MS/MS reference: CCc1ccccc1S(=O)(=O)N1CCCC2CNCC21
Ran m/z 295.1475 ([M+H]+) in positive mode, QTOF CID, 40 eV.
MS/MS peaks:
{96.0813, 999} (C6H10N+)
{105.0706, 731} (C8H9+)
{95.0736, 602} (C6H9N+)
{84.0809, 484} (C5H10N+)
{94.0658, 336} (C6H8N+)
{109.0892, 315} (C7H11N+)
{125.1080, 234} (C7H13N2+)
{82.0653, 233} (C5H8N+)
{83.0730, 228} (C5H9N+)
{108.0817, 190} (C7H10N+)
{80.0496, 185} (C5H6N+)
{126.1151, 153} (C7H14N2+)
{79.0544, 131} (C6H7+)
{278.1212, 125} (C15H20NO2S+)
{295.1480, 118} (C15H23N2O2S+)
{103.0550, 92} (C8H7+)
CCS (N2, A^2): 166.8
